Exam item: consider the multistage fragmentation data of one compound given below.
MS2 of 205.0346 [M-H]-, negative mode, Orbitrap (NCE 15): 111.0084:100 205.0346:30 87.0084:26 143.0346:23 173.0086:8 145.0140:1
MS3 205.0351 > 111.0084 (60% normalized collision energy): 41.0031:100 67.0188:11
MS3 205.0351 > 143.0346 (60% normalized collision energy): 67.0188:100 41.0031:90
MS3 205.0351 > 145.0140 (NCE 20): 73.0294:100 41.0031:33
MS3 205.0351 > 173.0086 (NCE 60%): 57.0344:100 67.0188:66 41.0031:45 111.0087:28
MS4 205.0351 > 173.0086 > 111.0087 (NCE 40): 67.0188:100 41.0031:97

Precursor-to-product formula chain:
C7H9O7- -(C2H6O4)-> C5H3O3-
C7H9O7- -(CH2O3)-> C6H7O4-
C7H9O7- -(C2H4O2)-> C5H5O5-
C7H9O7- -(CH4O)-> C6H5O6- -(CH2O3)-> C5H3O3-
Question: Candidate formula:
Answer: C7H10O7
Question: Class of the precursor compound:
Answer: Tricarboxylic acids and derivatives
Question: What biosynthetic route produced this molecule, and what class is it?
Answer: Fatty acids / Fatty Acids and Conjugates / Hydroxy fatty acids
Question: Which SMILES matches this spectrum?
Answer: COC(=O)C(O)(CC(=O)O)CC(=O)O
Question: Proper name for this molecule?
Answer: 3-Hydroxy-3-(methoxycarbonyl)pentanedioic acid
